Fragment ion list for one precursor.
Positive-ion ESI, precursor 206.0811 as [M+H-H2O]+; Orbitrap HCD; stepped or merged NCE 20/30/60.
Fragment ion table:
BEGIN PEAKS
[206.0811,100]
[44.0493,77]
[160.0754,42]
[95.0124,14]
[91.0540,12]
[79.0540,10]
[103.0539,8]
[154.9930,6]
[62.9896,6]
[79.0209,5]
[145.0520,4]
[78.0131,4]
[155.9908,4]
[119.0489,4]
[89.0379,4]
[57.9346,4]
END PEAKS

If [M+H-H2O]+ is correct, the neutral compound is 206.0811 + 17.0033 = 223.0844 Da.
Q: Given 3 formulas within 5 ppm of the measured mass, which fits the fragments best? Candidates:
C11H13NO4 -0.3 ppm, 84%
C9H15F2NOS +0.7 ppm, 48%
C6H14ClN5O2 +3.5 ppm, 46%
Under C11H13NO4, m/z 160.0754 reads as C10H10NO+; under C9H15F2NOS it has no valid formula.
The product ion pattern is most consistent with C11H13NO4 (mass error -0.3 ppm, RDBE 6).
Taking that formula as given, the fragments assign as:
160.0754 C10H10NO+, loss of formic acid (or H2O + CO) (CH2O2)
145.0520 C9H7NO+, loss of C2H5O2
95.0124 C5H3O2+, loss of C6H9NO
79.0540 C6H7+, loss of C5H5NO3
44.0493 C2H6N+, loss of C9H6O3
Observed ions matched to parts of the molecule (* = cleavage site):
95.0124 *C(=O)c1ccco1
Best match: O=C(O)C1CCN(C(=O)c2ccco2)CC1 [C11H13NO4]
